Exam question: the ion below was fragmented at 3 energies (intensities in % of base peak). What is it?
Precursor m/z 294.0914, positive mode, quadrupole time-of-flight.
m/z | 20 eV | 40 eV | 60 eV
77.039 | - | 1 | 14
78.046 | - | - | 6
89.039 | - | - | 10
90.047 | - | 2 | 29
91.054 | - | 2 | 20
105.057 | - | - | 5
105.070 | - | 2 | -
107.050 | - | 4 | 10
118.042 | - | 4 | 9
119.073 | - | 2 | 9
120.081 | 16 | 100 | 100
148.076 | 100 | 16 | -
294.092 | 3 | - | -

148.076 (C9H10NO+) is most intense at low collision energy but is overtaken by 120.081 (C8H10N+) at high collision energy.
ADDUCT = [M+H]+
FORMULA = C13H15N3O3S
SMILES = c1cc(Cn2ccnc2S(C)(=O)=O)ccc1C(=O)NC
